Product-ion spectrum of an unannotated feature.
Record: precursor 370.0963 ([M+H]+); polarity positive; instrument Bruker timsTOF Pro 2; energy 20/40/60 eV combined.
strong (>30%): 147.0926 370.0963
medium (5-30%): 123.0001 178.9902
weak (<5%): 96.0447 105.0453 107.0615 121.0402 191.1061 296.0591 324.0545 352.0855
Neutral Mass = 369.0880
Precursor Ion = C19H17ClN3O3+
Formula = C19H16ClN3O3
Smiles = O=C(NC1CCCN(c2cccnc2)C1=O)c1cc2cc(Cl)ccc2o1
